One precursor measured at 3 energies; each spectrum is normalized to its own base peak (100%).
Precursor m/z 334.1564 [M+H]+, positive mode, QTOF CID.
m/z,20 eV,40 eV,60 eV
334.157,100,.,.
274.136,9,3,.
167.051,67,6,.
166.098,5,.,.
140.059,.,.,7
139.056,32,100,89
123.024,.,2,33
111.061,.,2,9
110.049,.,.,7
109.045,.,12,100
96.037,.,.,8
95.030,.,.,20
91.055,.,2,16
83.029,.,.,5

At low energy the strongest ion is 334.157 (C17H21FN3O3+), but at high energy 109.045 (C7H6F+) outgrows it.
1. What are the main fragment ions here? 167.051 C9H8FO2+, 139.056 C8H8FO+, 123.024 C7H4FO+, 109.045 C7H6F+, 95.030 C6H4F+, 91.055 C7H7+
2. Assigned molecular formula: C17H20FN3O3
3. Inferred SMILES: COC(=O)C(c1ccc(F)cc1)N1CCC(c2nc(C)no2)CC1
